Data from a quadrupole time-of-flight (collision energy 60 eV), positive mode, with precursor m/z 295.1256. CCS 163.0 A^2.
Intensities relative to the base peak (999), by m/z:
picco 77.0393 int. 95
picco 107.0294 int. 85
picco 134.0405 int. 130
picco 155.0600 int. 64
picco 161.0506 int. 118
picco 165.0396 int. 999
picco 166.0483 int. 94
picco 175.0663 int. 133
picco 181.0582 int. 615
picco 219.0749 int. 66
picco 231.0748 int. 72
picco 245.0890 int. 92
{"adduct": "[M+H]+", "neutral_mass": "294.1180", "formula": "C15H16F2N2O2", "rdbe": "8", "groups": "alcohol, aniline nitrogen, benzene ring, pyridine, aryl fluoride", "smiles": "OC1(CNc2ccnc3c(F)ccc(F)c23)CCOCC1"}
